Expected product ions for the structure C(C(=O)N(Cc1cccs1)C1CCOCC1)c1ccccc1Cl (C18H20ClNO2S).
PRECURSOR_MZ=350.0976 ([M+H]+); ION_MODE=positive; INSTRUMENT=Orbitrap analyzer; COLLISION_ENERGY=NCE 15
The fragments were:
97.011 (100, C5H5S+), 114.091 (40, C6H12NO+), 350.097 (18, C18H21ClNO2S+), 184.052 (12, C9H11ClNO+), 266.094 (12, C14H17ClNO2+), 83.049 (4, C5H7O+), 46.065 (2)
